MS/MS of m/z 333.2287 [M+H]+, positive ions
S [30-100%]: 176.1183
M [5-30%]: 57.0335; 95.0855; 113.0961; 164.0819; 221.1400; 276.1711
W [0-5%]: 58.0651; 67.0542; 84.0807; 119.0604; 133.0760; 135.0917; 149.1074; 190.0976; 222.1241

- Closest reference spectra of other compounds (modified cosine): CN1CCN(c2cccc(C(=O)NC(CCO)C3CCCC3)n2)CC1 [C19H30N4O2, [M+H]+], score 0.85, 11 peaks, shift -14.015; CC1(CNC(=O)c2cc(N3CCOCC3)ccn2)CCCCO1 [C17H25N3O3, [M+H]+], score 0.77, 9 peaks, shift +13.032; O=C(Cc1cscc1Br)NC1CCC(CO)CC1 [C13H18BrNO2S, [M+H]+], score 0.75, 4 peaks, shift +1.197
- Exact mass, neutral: 332.2212
- Candidate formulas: C18H28N4O2 (+0.6 ppm), C11H28N10S (-1.5 ppm), C16H33N2O3P (-4.4 ppm), C17H32O6 (+4.6 ppm), C17H33ClN2O2 (-4.9 ppm); 9 CHNOPSFCl formulas within 5 ppm
- Formula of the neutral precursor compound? C18H28N4O2
- Substructure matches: amide; tertiary amine; pyridine; piperazine
- Deduced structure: CN1CCN(c2cccc(C(=O)NCC3(C)CCCCO3)n2)CC1
- Which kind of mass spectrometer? Orbitrap ID-X
- Which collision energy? NCE 45%
